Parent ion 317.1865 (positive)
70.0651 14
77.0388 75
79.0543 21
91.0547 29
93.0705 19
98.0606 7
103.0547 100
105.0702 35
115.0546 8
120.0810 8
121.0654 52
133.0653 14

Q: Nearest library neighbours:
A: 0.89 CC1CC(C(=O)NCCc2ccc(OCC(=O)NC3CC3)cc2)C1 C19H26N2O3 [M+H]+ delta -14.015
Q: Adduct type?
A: [M+H]+
Q: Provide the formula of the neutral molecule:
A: C18H24N2O3
Q: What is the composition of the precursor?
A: C18H25N2O3+
Q: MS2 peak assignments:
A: 121.0654 C8H9O+; 103.0547 C8H7+; 77.0388 C6H5+
Q: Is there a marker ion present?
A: 91.0547 = benzyl/tropylium, 77.0388 = phenyl
Q: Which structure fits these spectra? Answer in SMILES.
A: O=C(COc1ccc(CCNC(=O)C2CCC2)cc1)NC1CC1
Q: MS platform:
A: Bruker timsTOF Pro 2
Q: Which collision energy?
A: 60 eV
Q: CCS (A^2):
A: 172.3
